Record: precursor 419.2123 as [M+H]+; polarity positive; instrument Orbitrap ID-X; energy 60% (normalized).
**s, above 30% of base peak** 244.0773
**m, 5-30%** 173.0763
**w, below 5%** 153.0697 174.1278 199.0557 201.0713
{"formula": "C26H27FN2O2", "smiles": "Cc1cc(C)cc(C2CCCN2Cc2ccc(Oc3ccc(C(N)=O)cc3F)cc2)c1", "name": "Aticaprant"}
